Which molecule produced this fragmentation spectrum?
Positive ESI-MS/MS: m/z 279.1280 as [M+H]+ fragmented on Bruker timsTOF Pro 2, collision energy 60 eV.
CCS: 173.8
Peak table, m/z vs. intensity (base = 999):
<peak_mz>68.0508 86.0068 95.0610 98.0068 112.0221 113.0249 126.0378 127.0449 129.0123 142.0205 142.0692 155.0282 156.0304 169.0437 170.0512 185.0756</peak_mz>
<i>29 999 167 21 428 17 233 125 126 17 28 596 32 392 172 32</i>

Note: [M+H]+ assumed; M = 279.1280 - 1.0073 = 278.1207 Da.
Even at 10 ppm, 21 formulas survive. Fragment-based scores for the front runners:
C10H19FN4O2S -2.0 ppm, 60%
C13H18N4OS +2.1 ppm, 60%
C11H23N2O2PS -3.8 ppm, 60%
C12H23ClN2OS -4.5 ppm, 31%
C10H22N4OS2 -10.0 ppm, 31%
Fragment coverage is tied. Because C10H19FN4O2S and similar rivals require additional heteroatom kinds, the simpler C13H18N4OS is chosen (+2.1 ppm; RDBE 7).
What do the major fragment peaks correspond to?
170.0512 C7H10N2OS+, loss of C6H9N2
169.0437 C7H9N2OS+, loss of C6H10N2
155.0282 C6H7N2OS+, loss of C7H12N2
126.0378 C6H8NS+, loss of C7H11N3O
86.0068 C3H4NS+, loss of C10H15N3O
Answer: 2-tert-butyl-N-[1-(1H-pyrazol-4-yl)ethyl]-1,3-thiazole-5-carboxamide; C13H18N4OS; CC(NC(=O)c1cnc(C(C)(C)C)s1)c1cn[nH]c1
